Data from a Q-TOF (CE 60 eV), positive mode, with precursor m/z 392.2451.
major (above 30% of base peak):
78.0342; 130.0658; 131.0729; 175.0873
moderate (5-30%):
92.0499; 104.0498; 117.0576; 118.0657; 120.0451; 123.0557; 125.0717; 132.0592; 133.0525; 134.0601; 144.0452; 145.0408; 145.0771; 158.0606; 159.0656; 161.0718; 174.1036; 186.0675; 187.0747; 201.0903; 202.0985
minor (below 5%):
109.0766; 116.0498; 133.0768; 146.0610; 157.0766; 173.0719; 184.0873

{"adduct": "[M+H]+", "neutral_mass": "391.2372", "precursor_ion": "C23H30N5O+", "fragments": "202.0985 C11H12N3O+; 175.0873 C10H11N2O+; 174.1036 C10H12N3+; 161.0718 C9H9N2O+; 145.0771 C9H9N2+; 131.0729 C9H9N+; 130.0658 C9H8N+; 78.0342 C5H4N+", "formula": "C23H29N5O", "rdbe": "12", "groups": "tertiary amine, aniline nitrogen, benzene ring, pyridine, piperazine, pyrazole", "smiles": "Cc1cccc(N2CCN(Cc3c(C)nn(C)c3Oc3cccnc3)CC2)c1C"}
